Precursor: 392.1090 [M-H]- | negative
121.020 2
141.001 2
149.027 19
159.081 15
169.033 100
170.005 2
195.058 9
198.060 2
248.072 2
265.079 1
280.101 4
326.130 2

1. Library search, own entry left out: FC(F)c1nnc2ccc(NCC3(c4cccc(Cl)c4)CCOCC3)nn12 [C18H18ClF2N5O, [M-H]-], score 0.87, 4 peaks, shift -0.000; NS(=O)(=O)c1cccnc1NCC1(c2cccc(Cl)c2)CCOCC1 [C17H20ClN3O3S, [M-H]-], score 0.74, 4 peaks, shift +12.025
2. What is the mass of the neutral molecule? 393.1168
3. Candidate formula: C18H18ClF2N5O
4. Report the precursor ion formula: C18H17ClF2N5O-
5. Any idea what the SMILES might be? FC(F)c1nnc2ccc(NCC3(c4ccc(Cl)cc4)CCOCC3)nn12
6. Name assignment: N-{[4-(4-chlorophenyl)oxan-4-yl]methyl}-3-(difluoromethyl)-[1,2,4]triazolo[4,3-b]pyridazin-6-amine
7. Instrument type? Bruker timsTOF Pro 2
8. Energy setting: 40 eV
9. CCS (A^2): 194.2
